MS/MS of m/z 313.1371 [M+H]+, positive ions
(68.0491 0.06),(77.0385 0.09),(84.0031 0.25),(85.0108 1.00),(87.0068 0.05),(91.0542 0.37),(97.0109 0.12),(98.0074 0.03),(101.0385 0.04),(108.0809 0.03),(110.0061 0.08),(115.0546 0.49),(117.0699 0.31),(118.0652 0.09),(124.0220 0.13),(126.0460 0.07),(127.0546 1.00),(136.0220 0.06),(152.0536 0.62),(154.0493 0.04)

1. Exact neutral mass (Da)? 312.1296
2. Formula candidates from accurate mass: C18H20N2OS (+0.6 ppm), C16H25O2PS (-4.7 ppm), C10H16F4N6O (-7.5 ppm), C18H17FN2O2 (+7.7 ppm); 42 CHNOPSFCl formulas within 10 ppm
3. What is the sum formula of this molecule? C18H20N2OS
4. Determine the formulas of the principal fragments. 152.0536 C8H10NS+, 127.0546 C10H7+, 124.0220 C6H6NS+, 117.0699 C9H9+, 115.0546 C9H7+, 97.0109 C5H5S+, 91.0542 C7H7+, 77.0385 C6H5+
5. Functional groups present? amide; benzene ring; thiazole
6. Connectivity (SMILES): CC(NC(=O)C1CC1c1ccccc1)c1csc(C2CC2)n1
7. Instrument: Bruker timsTOF Pro 2
8. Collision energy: 60 eV
9. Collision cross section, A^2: 180.1
